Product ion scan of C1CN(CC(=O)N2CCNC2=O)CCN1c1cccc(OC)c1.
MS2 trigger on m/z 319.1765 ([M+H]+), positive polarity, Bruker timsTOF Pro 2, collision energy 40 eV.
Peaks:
strong (>30%): 205.1338 [C12H17N2O+] 190.1103 [C11H14N2O+] 162.0919 [C10H12NO+] 127.0506 [C5H7N2O2+] 70.0654 [C4H8N+]
medium (5-30%): 189.1028 [C11H13N2O+] 177.1026 [C10H13N2O+] 150.0917 [C9H12NO+] 134.0605 [C8H8NO+] 107.0499 [C7H7O+] 99.0554 [C4H7N2O+]
weak (<5%): 193.1338 [C11H17N2O+]
